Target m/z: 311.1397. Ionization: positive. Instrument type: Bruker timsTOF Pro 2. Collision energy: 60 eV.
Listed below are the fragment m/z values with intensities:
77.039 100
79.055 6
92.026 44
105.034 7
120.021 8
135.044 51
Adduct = [M+H]+
Neutral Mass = 310.1317
Candidate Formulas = C18H18N2O3 (+2.2 ppm), C8H19FN8O2S (-3.7 ppm), C12H19N6O2P (+5.5 ppm), C13H24FO5P (-6.8 ppm), C8H19ClF4N6 (+9.2 ppm); 39 CHNOPSFCl formulas within 10 ppm
Formula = C18H18N2O3
Name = 5-(2-methoxybenzoyl)-3-methyl-2,3,4,5-tetrahydro-1H-1,5-benzodiazepin-2-one
Smiles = COc1ccccc1C(=O)N1CC(C)C(=O)Nc2ccccc21
